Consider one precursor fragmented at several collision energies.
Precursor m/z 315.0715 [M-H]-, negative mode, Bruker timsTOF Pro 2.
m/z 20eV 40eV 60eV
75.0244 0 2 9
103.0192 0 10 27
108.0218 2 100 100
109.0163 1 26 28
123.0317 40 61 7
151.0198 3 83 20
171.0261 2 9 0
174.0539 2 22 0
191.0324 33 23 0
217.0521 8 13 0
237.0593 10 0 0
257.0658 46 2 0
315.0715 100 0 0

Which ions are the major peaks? 191.0324 C8H6F3O2-; 151.0198 C8H4FO2-; 123.0317 C4H3N4O-; 103.0192 C7H3O-
Give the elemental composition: C12H11F3N4O3
Structure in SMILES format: O=C(COc1ccccc1OCC(F)(F)F)Nc1nnc[nH]1
Any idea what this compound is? N-(4H-1,2,4-triazol-3-yl)-2-[2-(2,2,2-trifluoroethoxy)phenoxy]acetamide
